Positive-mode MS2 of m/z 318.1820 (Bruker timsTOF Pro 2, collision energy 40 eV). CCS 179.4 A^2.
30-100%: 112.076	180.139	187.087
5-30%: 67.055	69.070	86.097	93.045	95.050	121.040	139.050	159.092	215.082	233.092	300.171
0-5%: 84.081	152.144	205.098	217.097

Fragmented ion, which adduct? [M+H]+. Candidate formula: C17H23N3O3. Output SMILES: O=C(O)c1cccc(NC2CCC(C(=O)N3CCCCC3)C2)n1. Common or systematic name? 6-{[(1S,3R)-3-(piperidine-1-carbonyl)cyclopentyl]amino}pyridine-2-carboxylic acid.
